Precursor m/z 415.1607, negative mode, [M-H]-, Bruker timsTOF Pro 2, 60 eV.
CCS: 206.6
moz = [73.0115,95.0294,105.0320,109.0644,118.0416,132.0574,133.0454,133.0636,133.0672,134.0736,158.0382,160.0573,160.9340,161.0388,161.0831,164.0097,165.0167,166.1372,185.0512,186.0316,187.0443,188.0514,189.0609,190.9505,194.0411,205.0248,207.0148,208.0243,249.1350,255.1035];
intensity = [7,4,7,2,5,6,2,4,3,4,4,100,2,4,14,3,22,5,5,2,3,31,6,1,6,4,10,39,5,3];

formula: C21H25FN4O2S
groups: amide; benzene ring; pyrazole; thiazole; aryl fluoride
smiles: O=C(Cn1c(-c2ccc(F)cc2)c(C)sc1=O)Nc1cnn(CC(C)C)c1CC
